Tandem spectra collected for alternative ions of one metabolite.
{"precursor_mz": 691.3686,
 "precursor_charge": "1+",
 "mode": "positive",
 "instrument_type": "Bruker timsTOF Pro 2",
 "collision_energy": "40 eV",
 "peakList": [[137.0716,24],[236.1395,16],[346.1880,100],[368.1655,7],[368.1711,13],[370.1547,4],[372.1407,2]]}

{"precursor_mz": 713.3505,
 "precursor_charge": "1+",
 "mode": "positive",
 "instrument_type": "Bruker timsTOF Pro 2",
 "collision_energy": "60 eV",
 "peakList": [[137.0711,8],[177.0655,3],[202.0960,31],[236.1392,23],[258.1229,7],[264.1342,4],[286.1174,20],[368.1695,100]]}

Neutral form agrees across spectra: 345.1807 from 691.3686 as [2M+H]+; 345.1806 from 713.3505 as [2M+Na]+.
Determine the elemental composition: C17H23N5O3. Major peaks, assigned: from the [2M+Na]+ precursor, 368.1695 C17H23N5NaO3+; 236.1392 C12H18N3O2+; 202.0960 C9H13N3NaO+; 137.0711 C7H9N2O+. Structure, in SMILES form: CC1OCCN(C(=O)c2cn(C(C)C)cn2)C1c1nc(C2CC2)no1. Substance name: (2R,3S)-3-(3-cyclopropyl-1,2,4-oxadiazol-5-yl)-2-methyl-4-[1-(propan-2-yl)-1H-imidazole-4-carbonyl]morpholine.
